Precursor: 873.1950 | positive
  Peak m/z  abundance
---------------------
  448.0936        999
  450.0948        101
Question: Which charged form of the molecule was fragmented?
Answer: [2M+Na]+
Question: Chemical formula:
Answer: C21H19N3O5S
Question: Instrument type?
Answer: Bruker timsTOF Pro 2
Question: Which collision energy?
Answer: 20/40/60 eV combined
Question: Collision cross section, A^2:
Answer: 278.6
